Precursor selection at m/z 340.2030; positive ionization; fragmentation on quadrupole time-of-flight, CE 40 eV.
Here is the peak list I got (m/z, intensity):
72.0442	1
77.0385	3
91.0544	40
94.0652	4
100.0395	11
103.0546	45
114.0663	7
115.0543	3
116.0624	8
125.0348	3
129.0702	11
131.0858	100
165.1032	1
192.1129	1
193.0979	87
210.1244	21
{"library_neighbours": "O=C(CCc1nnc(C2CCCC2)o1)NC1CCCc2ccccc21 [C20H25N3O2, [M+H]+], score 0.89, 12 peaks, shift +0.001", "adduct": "[M+H]+", "candidate_formulas": "C13H25N9S (+1.1 ppm), C18H30NO3P (-1.8 ppm), C20H25N3O2 (+3.1 ppm), C12H30ClN7S (-4.3 ppm), C25H25N (-8.8 ppm); 27 CHNOPSFCl formulas within 10 ppm", "formula": "C20H25N3O2", "smiles": "C(CC(=O)NC1(c2ccccc2)CCC1)c1nnc(C2CCCC2)o1", "name": "3-(5-cyclopentyl-1,3,4-oxadiazol-2-yl)-N-(1-phenylcyclobutyl)propanamide"}
